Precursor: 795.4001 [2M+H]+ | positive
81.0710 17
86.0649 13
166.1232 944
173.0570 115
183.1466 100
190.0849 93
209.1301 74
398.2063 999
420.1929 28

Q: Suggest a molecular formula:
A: C20H26F3N3O2
Q: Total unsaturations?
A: 8
Q: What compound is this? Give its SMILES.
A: O=C(NCc1ccccc1CC(F)(F)F)NC1CCCC(N2CCCC2=O)C1
Q: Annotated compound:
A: 1-[3-(2-oxopyrrolidin-1-yl)cyclohexyl]-3-{[2-(2,2,2-trifluoroethyl)phenyl]methyl}urea
Q: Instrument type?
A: Bruker timsTOF Pro 2
Q: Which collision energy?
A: stepped 20/40/60 eV
